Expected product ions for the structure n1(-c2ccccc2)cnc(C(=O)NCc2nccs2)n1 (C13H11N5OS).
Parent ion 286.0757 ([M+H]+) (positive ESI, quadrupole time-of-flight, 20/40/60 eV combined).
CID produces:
# strong (over 30%)
98.006 [C4H4NS+], 286.076 [C13H12N5OS+]
# medium (5 to 30%)
117.045, 172.051 [C9H6N3O+], 268.066 [C13H10N5S+]
# weak (up to 5%)
77.039 [C6H5+]
CCS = 167.4
